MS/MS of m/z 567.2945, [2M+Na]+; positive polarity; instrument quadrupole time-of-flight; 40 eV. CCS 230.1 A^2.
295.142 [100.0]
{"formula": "C16H20N2O2"}
